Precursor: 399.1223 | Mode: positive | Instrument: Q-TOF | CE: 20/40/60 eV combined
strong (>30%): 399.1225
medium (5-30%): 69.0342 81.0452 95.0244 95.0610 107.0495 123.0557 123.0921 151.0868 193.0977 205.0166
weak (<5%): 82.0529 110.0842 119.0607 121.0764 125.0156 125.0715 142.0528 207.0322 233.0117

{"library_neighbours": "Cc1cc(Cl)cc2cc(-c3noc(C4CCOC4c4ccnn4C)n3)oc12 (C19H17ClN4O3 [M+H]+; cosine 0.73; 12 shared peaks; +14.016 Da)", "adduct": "[M+H]+", "formula": "C20H19ClN4O3", "fragments": "205.0166 C10H6ClN2O+; 151.0868 C8H11N2O+; 123.0557 C6H7N2O+; 95.0610 C5H7N2+; 69.0342 C4H5O+", "smiles": "c1cnn(CC)c1C1OCCC1c1nc(-c2cc3cc(Cl)cc(C)c3o2)no1"}
